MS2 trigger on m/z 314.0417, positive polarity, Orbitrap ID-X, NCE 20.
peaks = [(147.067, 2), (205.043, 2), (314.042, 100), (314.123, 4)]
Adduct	[M+H]+
Candidate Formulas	C9H10F3N3O4S (0.0 ppm), C15H11N3OS2 (+0.2 ppm), C6H15Cl2F2N5OS (+0.6 ppm), C8H8F4N5O2P (-2.4 ppm), C13H12ClNO6 (-2.8 ppm); 34 CHNOPSFCl formulas within 5 ppm
Formula	C15H11N3OS2
Precursor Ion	C15H12N3OS2+
Groups	methoxy, benzene ring, thiophene, imidazole
Smiles	COc1cccc(-c2cn3nc(-c4cccs4)sc3n2)c1
